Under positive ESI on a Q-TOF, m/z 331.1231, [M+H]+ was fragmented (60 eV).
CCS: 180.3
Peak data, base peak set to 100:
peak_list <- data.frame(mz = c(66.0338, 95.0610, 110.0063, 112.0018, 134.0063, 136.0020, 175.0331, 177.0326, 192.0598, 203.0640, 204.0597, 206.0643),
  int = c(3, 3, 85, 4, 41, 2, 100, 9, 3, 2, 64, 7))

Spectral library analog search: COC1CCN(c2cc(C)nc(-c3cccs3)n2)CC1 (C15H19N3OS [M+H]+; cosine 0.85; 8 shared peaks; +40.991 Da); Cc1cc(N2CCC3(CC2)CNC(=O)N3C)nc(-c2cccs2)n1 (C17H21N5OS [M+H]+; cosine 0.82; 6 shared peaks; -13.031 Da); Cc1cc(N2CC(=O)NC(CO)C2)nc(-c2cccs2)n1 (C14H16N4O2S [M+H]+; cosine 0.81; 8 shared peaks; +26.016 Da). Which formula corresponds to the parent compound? C16H18N4O2S. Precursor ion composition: C16H19N4O2S+. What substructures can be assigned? lactam, alcohol, thiophene, pyrimidine. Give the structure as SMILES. Cc1cc(N2CC3(CC(O)CNC3=O)C2)nc(-c2cccs2)n1.
